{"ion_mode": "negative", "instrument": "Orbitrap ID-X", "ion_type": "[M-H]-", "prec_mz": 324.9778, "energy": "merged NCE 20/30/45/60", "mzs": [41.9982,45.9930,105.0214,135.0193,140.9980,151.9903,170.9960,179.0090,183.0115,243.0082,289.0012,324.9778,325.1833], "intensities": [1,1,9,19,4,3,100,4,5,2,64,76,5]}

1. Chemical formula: C13H8Cl2N2O4
2. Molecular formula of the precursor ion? C13H7Cl2N2O4-
3. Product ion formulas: 289.0012 C13H6ClN2O4-, 170.9960 C6H4ClN2O2-, 135.0193 C6H3N2O2-
4. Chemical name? niclosamide
5. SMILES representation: O=C(Nc1ccc([N+](=O)[O-])cc1Cl)c1cc(Cl)ccc1O
